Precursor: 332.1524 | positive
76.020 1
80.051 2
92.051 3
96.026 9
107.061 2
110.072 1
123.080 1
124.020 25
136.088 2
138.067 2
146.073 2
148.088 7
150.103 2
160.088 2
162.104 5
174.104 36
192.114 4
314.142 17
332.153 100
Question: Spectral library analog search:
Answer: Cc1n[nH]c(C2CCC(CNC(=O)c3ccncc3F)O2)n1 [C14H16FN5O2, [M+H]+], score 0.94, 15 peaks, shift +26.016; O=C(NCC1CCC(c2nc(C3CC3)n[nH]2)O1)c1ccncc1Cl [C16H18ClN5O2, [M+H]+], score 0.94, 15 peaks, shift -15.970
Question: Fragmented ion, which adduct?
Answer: [M+H]+
Question: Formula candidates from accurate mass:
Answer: C10H26ClN5O3S (+1.9 ppm), C16H18FN5O2 (+2.0 ppm), C8H23ClFN9S (-5.6 ppm), C11H27ClN3O4P (+7.1 ppm), C14H26N3O2PS (-9.7 ppm); 45 CHNOPSFCl formulas within 10 ppm
Question: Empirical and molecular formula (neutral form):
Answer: C16H18FN5O2
Question: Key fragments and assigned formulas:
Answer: 314.142 C16H17FN5O+; 124.020 C6H3FNO+; 96.026 C5H3FN+
Question: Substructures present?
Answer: amide, pyridine, aryl fluoride
Question: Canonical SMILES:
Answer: O=C(NCC1CCC(c2nc(C3CC3)n[nH]2)O1)c1ccncc1F
Question: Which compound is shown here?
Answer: N-{[(2R,5S)-5-(3-cyclopropyl-1H-1,2,4-triazol-5-yl)oxolan-2-yl]methyl}-3-fluoropyridine-4-carboxamide
Question: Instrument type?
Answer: Bruker timsTOF Pro 2
Question: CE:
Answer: stepped 20/40/60 eV
Question: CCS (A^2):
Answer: 176.6
